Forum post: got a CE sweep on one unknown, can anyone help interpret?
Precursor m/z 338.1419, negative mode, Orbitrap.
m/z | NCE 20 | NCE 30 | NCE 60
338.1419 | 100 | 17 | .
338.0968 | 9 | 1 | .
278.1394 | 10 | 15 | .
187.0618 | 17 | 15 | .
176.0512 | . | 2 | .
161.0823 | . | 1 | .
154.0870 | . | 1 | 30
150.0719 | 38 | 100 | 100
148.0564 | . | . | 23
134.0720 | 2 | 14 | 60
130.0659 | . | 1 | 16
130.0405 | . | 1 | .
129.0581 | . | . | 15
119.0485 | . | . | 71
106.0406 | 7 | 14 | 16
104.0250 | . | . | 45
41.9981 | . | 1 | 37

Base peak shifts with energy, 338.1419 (C18H17FN5O-) first, then 150.0719 (C9H9FN-) at the top of the ramp.
Adduct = [M-H]-
Formula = C18H18FN5O
Smiles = Cn1cc(-c2nn(C)cc2C(=O)Nc2ccc(F)c(C3CC3)c2)cn1
